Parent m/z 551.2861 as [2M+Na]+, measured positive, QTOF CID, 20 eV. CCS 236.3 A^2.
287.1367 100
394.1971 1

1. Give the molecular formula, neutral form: C14H20N2O3
